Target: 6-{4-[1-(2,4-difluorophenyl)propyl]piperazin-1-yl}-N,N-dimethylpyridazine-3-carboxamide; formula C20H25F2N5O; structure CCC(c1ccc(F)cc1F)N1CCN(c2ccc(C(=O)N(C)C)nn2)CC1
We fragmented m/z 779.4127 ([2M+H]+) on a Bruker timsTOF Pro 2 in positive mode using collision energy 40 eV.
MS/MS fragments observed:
strong (>30%): 236.1498 [C11H18N5O+] 390.2101 [C20H26F2N5O+]
medium (5-30%): 236.1549 237.1517 238.1592
weak (<5%): 155.0602
Ion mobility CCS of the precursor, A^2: 271.6
